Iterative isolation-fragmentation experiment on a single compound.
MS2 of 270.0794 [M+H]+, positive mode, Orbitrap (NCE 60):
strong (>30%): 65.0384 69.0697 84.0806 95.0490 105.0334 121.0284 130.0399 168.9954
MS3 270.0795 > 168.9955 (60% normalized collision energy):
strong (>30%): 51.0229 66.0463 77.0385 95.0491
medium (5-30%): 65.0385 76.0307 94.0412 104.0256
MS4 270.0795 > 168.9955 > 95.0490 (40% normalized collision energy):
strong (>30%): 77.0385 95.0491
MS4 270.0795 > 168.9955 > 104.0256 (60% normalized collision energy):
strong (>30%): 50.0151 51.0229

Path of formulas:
C12H16NO4S+ -(C5H11NO)-> C7H5O3S+ -(HO2S)-> C7H4O+
Elemental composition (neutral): C12H15NO4S. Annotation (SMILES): O=C(O)c1ccccc1S(=O)(=O)N1CCCCC1.
